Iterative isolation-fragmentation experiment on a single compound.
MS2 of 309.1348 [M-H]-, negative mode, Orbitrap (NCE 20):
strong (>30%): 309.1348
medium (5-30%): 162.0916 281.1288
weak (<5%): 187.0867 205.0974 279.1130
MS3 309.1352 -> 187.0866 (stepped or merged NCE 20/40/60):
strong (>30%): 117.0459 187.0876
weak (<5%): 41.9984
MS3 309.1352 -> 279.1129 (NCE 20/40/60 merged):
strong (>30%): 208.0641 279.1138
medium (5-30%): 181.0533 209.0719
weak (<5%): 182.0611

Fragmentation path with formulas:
C17H17N4O2- -(C6H6N2O)-> C11H11N2O-
C17H17N4O2- -(H2N2)-> C17H15N2O2-
Which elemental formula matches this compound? C17H18N4O2. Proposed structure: CCCC(=O)Nc1ccc(C(=O)NN=Cc2cccnc2)cc1.
